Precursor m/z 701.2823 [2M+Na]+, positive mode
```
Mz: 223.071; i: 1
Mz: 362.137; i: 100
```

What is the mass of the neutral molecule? 339.1471. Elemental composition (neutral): C20H21NO4. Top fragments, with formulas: 362.137 C20H21NNaO4+. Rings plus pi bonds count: 11. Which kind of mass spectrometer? Bruker timsTOF Pro 2. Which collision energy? stepped 20/40/60 eV. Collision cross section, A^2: 251.9.
